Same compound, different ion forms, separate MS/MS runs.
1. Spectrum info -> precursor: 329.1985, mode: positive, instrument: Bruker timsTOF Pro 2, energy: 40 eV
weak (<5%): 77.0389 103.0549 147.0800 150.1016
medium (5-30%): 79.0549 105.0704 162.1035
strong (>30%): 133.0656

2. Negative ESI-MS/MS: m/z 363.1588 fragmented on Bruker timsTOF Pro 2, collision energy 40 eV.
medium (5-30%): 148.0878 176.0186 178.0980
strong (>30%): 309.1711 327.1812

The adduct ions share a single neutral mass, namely 328.1912 from 329.1985 as [M+H]+; 328.1894 from 363.1588 as [M+Cl]-.
Question: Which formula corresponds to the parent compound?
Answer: C18H24N4O2
Question: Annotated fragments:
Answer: from the [M+H]+ precursor, 162.1035 C9H12N3+; 133.0656 C9H9O+; 105.0704 C8H9+; 103.0549 C8H7+; 79.0549 C6H7+
Question: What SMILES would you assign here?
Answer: CCc1ccc(C(=O)NCC2CC(c3nnc(C)[nH]3)CC2O)cc1
Question: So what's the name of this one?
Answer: 4-ethyl-N-{[(1R,2R,4S)-2-hydroxy-4-(5-methyl-4H-1,2,4-triazol-3-yl)cyclopentyl]methyl}benzamide
